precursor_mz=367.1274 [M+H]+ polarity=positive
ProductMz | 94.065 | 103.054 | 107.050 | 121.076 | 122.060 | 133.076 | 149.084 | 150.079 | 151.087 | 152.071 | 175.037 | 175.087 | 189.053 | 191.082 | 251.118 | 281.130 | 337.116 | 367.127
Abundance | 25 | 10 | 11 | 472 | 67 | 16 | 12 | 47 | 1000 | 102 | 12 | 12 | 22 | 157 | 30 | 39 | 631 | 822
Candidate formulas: C12H23Cl2F3N4O (+0.1 ppm), C18H17F3N2O3 (+2.7 ppm), C20H24ClFOS (-5.2 ppm), C16H16F6N2O (+9.4 ppm); 118 CHNOPSFCl formulas within 10 ppm
From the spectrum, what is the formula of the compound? C18H17F3N2O3
Neutral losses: CH2O (formaldehyde) to 337.116
Ring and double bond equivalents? 10
Structure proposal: O=C(CCc1ccccc1OC(F)(F)F)Nc1cnc2c(c1)COCC2
Instrument: Bruker timsTOF Pro 2
Collision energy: 40 eV
Collision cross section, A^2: 180.8
